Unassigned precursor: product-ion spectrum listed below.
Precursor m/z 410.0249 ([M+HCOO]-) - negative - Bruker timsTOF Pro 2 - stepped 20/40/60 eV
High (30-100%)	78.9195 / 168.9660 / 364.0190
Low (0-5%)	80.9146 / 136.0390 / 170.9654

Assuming [M+HCOO]-, subtracting the adduct gives 410.0249 - 44.9982 = 365.0267 Da for the neutral.
Allowing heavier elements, C16H16BrNO4 fits at +1.2 ppm (RDBE 9).
Annotated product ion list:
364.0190 C16H15BrNO4-, loss of formic acid from the adduct (CH2O2)
168.9660 C7H6Br-, loss of C10H11NO6
136.0390 C7H6NO2-, loss of C10H11BrO4
78.9195 Br-, loss of C17H17NO6; bromide
Structural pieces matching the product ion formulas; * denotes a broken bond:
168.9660 *Cc1ccc(Br)cc1
So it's COC(=O)c1cc(CNC(=O)Cc2ccc(Br)cc2)oc1C, which fits C16H16BrNO4.
